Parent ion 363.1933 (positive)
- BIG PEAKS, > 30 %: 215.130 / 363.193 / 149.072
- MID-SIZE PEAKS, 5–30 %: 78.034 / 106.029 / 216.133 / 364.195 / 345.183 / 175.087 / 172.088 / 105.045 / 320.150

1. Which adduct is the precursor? [M+H]+
2. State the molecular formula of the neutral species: C20H22N6O
3. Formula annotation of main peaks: 345.183 C20H21N6+, 215.130 C12H15N4+, 175.087 C10H11N2O+, 172.088 C10H10N3+, 149.072 C8H9N2O+, 106.029 C6H4NO+, 105.045 C6H5N2+, 78.034 C5H4N+
4. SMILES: CN(C)c1nc(N2CCN(C(=O)c3ccccn3)CC2)nc2ccccc12
5. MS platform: Bruker timsTOF Pro 2
6. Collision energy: 40 eV
7. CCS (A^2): 183.6
